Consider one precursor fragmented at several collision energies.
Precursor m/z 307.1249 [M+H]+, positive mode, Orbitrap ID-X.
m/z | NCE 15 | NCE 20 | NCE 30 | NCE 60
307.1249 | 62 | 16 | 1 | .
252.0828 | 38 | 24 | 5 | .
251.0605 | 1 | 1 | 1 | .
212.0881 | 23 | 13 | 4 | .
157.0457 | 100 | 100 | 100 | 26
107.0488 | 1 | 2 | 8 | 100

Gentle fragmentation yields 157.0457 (C8H7F2O+) as the main ion, while stronger fragmentation makes 107.0488 (C7H7O+) the main ion.
- What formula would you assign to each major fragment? 212.0881 C11H12F2NO+; 157.0457 C8H7F2O+; 107.0488 C7H7O+
- What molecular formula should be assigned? C16H16F2N2O2
- Annotation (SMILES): FC(F)Oc1ccc(CN2CC(Oc3ccncc3)C2)cc1
